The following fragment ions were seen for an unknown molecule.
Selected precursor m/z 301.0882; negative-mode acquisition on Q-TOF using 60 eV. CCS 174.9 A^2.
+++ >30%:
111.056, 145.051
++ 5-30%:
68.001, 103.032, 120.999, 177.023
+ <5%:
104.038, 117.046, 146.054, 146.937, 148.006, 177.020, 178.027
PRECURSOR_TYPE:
[M-H]-
Candidate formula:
C13H14N6OS
What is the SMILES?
CC(C)c1nc(CSc2n[nH]c(-c3cccnc3)n2)no1
